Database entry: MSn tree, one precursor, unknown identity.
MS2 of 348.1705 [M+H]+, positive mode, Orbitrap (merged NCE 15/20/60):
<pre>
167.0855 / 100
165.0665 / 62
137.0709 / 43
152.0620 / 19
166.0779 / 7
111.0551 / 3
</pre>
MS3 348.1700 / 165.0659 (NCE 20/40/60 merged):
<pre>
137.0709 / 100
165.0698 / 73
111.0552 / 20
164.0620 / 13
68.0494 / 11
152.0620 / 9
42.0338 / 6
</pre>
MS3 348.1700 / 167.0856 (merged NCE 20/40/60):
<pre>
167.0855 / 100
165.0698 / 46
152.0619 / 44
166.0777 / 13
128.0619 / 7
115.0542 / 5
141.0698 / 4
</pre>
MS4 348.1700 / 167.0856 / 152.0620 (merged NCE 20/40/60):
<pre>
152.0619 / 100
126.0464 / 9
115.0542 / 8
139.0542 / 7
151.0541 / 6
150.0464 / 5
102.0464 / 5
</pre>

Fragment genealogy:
C21H22N3O2+, minus C13H13N gives C8H9N2O2+
C21H22N3O2+, minus C8H11N3O2 gives C13H11+, minus CH3 gives C12H8+
formula	C21H21N3O2
smiles	c1ccccc1C(NC(=O)C(C)n1nc(C)ccc1=O)c1ccccc1
